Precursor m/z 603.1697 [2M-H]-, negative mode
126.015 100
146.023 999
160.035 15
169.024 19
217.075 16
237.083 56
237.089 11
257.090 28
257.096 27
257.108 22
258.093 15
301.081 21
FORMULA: C13H13F3N2O3
GROUPS: carboxylic acid, amide, pyridine, pyrrolidine, trifluoromethyl
SMILES: O=C(O)CC1CCCN1C(=O)c1ncccc1C(F)(F)F
INSTRUMENT: Bruker timsTOF Pro 2
COLLISION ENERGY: 60 eV
CCS: 220.6
